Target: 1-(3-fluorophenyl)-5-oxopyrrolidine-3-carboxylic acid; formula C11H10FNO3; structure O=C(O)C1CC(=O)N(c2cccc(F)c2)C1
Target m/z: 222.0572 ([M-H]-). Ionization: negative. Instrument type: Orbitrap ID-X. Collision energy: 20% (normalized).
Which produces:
(55.018,2)[C3H3O-] (67.018,5)[C4H3O-] (99.008,100)[C4H3O3-] (110.041,7)[C6H5FN-] (178.066,98)[C10H9FNO-] (192.046,13)[C10H7FNO2-] (222.056,48)[C11H9FNO3-]
